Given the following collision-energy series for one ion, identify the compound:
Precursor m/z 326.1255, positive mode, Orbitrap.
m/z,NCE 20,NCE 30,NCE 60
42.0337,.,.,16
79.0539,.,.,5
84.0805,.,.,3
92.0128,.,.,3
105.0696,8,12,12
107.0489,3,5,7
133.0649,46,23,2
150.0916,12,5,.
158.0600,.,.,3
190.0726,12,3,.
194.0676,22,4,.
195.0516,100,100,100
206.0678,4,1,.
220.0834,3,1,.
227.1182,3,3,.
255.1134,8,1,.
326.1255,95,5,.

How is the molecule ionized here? [M+H]+. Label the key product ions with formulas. 194.0676 C7H8N5O2+; 190.0726 C8H8N5O+; 150.0916 C9H12NO+; 133.0649 C9H9O+; 105.0696 C8H9+; 42.0337 C2H4N+. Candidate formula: C16H15N5O3. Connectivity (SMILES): Cn1cnc2c(C(=O)N3CC(Oc4ccccc4)C3)[nH]nc2c1=O.
